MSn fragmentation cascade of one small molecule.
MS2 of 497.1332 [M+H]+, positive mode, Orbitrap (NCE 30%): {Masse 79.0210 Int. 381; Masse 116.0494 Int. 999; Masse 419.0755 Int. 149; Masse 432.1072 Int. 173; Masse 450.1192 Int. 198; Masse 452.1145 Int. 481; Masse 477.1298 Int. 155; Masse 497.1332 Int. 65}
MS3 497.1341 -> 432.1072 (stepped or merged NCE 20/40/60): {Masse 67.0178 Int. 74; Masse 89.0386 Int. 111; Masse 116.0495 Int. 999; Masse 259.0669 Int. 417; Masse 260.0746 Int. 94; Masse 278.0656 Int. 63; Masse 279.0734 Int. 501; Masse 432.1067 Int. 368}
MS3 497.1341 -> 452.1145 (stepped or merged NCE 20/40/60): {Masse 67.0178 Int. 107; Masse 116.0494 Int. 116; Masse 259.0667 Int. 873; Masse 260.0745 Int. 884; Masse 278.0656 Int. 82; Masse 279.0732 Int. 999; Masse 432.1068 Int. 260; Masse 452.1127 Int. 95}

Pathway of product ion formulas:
C24H17F4N6O2+ -(CH4FNO)-> C23H13F3N5O+
C24H17F4N6O2+ -(CH3NO)-> C23H14F4N5O+
1. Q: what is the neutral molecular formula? C24H16F4N6O2
2. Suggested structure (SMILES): Cc1c(NC(=O)c2cc(C(N)=O)nc3cc(F)ccc23)c(C(F)(F)F)nn1Cc1ccc(C#N)cc1
